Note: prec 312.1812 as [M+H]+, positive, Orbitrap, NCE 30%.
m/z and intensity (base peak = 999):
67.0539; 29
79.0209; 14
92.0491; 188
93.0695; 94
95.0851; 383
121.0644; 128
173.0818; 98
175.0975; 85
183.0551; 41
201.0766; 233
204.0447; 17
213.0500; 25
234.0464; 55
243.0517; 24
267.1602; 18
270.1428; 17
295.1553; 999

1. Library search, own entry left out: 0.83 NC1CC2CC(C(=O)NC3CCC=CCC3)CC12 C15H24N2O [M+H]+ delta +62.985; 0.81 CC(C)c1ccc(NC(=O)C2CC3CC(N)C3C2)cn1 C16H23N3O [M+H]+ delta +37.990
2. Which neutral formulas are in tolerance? C9H25N7O3S (-0.1 ppm), C12H21F4N5 (+2.0 ppm), C17H21N5O (-2.2 ppm), C9H23ClFN9 (-3.1 ppm); 10 CHNOPSFCl formulas within 5 ppm
3. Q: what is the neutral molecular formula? C17H21N5O
4. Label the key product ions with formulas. 295.1553 C17H19N4O+, 201.0766 C10H9N4O+, 175.0975 C9H11N4+, 173.0818 C9H9N4+, 121.0644 C8H9O+, 95.0851 C7H11+, 93.0695 C7H9+, 92.0491 C6H6N+
5. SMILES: NC1CC2CC(C(=O)Nc3cnn(Cc4cccnc4)c3)CC12
